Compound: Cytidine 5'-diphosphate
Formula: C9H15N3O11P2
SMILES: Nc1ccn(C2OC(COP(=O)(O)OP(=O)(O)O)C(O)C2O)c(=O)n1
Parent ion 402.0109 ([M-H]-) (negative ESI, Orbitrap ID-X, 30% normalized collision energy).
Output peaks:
masses = [78.9586, 110.0357, 158.9252, 272.9567, 304.0335, 384.0000, 402.0117];
heights = [100, 27, 81, 13, 18, 21, 24];
annotation = ["O3P-", "C4H4N3O-", "HO6P2-", "C5H7O9P2-", "C9H11N3O7P-", "C9H12N3O10P2-", "C9H14N3O11P2-"]
